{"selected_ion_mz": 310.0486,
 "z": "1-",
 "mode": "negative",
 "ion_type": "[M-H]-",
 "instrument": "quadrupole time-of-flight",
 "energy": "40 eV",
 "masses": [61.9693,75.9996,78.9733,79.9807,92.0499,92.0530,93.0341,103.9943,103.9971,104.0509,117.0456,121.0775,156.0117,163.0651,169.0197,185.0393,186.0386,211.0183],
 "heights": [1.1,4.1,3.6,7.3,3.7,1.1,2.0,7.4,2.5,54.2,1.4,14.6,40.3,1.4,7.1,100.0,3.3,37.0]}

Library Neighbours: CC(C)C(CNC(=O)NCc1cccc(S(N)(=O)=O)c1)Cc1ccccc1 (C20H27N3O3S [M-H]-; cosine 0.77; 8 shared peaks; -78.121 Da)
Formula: C10H12F3N3O3S
Fragments: 211.0183 C8H7N2O3S-, 185.0393 C7H9N2O2S-, 156.0117 C6H6NO2S-, 121.0775 C7H9N2-, 104.0509 C7H6N-, 103.9943 C3F2NO-, 79.9807 H2NO2S-, 75.9996 C2F2N-
Rdbe: 5
Smiles: NS(=O)(=O)c1ccc(CNC(=O)NCC(F)(F)F)cc1
Name: 1-[(4-sulfamoylphenyl)methyl]-3-(2,2,2-trifluoroethyl)urea
